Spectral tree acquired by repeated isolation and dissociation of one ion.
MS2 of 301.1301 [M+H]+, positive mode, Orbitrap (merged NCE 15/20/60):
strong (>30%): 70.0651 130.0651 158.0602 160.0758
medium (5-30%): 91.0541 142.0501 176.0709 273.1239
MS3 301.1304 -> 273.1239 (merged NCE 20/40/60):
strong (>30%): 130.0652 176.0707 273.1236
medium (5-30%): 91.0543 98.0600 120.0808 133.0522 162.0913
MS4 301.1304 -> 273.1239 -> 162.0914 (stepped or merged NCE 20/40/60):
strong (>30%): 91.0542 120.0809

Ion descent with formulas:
C15H17N4O3+ -(N2)-> C15H17N2O3+
FORMULA	C15H16N4O3
SMILES	Cc1cccc(-n2cc(C(=O)N3CCC(C(=O)O)C3)nn2)c1
